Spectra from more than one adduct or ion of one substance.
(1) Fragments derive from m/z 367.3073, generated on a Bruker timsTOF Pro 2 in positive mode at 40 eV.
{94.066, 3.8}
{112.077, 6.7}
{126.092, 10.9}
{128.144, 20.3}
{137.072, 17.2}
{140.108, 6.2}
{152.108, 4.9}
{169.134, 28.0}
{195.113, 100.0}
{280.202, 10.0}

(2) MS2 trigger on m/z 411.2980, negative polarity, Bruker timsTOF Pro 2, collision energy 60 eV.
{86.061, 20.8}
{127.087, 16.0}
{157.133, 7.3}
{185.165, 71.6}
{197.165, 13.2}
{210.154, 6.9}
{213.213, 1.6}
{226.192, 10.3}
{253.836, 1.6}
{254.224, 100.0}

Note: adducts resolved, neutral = 366.3000 from 367.3073 as [M+H]+; 366.2998 from 411.2980 as [M+HCOO]-.
FORMULA: C20H38N4O2
FRAGMENTS: from the [M+H]+ precursor, 195.113 C10H15N2O2+, 169.134 C9H17N2O+, 137.072 C7H9N2O+, 128.144 C8H18N+, 126.092 C7H12NO+
SMILES: CCCN(CC)CC(C)NC(=O)C1CCCN(C(=O)NC2CCCC2)C1
